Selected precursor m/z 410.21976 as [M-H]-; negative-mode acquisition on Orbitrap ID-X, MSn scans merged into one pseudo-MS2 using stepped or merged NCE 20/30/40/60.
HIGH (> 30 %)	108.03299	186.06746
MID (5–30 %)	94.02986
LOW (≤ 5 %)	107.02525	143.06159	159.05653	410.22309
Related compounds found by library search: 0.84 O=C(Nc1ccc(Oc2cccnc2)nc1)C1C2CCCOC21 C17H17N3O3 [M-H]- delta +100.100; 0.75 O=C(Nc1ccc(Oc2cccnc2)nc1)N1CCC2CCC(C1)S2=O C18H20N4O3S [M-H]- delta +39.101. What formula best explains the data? C22H29N5O3. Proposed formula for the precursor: C22H28N5O3-. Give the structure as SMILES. CCC(CC)C(=O)N1CCC(NC(=O)Nc2ccc(Oc3cccnc3)nc2)CC1.
